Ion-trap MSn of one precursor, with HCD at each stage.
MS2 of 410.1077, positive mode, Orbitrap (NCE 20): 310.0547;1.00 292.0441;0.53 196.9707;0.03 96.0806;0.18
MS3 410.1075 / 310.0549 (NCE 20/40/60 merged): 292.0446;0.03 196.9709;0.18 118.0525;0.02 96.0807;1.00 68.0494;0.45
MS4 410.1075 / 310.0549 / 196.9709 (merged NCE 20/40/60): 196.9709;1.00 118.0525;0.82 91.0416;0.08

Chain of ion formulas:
C18H25BrN3O3+, minus C5H8O2 gives C13H17BrN3O+, minus C6H11NO gives C7H6BrN2+
Adduct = [M+H]+
Formula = C18H24BrN3O3
Smiles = CC(C)(C)OC(=O)N1C2CCC(C2)C1C(=O)Nc1ccc(Br)cc1N
